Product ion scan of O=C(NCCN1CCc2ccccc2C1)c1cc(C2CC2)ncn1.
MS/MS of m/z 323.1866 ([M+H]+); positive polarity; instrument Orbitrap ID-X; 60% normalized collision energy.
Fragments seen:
peak_list = [(45.0334,13),(65.0384,11),(92.0493,40),(110.0599,15),(119.0602,61),(134.0963,8),(137.0708,34),(146.0711,78),(147.0551,7),(160.1119,10),(190.0974,100)]
